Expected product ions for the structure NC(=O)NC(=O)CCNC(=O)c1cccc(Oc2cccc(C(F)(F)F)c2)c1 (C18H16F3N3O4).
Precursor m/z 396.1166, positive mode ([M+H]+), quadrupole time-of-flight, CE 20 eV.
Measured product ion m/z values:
265.048, 0.42
282.074, 0.02
294.075, 0.07
336.085, 1.00
379.089, 0.28
396.117, 0.05
CCS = 189.5
